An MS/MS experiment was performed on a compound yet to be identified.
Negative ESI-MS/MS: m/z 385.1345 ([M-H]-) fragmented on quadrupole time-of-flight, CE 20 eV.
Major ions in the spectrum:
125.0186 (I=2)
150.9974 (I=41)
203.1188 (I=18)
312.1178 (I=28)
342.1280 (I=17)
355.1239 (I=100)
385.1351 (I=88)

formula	C19H22N4O3S
smiles	NC(=O)C1(c2ccccc2)CCN(C(=O)Nc2nc3c(s2)COCC3)CC1
name	4-phenyl-N1-{4H,6H,7H-pyrano[4,3-d][1,3]thiazol-2-yl}piperidine-1,4-dicarboxamide
